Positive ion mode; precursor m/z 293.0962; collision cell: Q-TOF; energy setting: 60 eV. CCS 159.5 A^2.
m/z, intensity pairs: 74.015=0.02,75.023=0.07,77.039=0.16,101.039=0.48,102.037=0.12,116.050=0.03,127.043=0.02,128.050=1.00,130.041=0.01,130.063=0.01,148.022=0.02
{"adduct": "[M+H]+", "formula": "C14H16N2O3S", "smiles": "O=S(=O)(NCC1CCCO1)c1cccc2cccnc12"}
